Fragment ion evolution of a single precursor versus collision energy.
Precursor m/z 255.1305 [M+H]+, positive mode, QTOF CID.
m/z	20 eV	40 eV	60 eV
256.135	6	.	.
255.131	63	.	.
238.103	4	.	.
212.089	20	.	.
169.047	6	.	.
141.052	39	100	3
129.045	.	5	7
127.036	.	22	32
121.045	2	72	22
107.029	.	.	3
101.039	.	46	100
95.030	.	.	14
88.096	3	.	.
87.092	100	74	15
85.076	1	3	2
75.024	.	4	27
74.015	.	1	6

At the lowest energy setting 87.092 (C4H11N2+) is the base peak; at the highest, 101.039 (C8H5+) is.
Fragments: 212.089 C11H12F2NO+, 141.052 C8H7F2+, 127.036 C7H5F2+, 121.045 C8H6F+, 101.039 C8H5+, 95.030 C6H4F+, 87.092 C4H11N2+
Formula: C13H16F2N2O
Smiles: c1(F)ccc(F)c(CCC(=O)N2CCNCC2)c1
